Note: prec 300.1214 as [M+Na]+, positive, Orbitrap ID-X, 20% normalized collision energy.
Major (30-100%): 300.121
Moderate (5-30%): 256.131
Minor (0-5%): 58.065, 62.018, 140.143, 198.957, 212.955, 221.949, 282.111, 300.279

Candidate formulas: C12H20FNO5 (-1.3 ppm), C16H15N5 (-2.0 ppm), C15H19NO4 (+2.8 ppm), C13H21F2NOS (+3.6 ppm), C13H24FNS2 (-4.5 ppm); 7 CHNOPSFCl formulas within 5 ppm. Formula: C15H19NO4. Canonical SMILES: CC(=CC(=O)CC12C(=O)OC3(C)CCC1CC32)C(N)=O. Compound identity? Pinthunamide.
